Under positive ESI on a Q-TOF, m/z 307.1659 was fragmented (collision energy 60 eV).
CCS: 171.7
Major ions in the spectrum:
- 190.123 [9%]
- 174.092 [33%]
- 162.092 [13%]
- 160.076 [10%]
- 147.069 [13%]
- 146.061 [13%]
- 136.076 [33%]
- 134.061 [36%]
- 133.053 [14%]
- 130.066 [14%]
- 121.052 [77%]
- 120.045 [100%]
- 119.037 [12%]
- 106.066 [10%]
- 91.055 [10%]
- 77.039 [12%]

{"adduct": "[M+H]+", "formula": "C16H22N2O4", "smiles": "COc1ccccc1N1CCC(NC(=O)C(C)C(=O)O)CC1"}
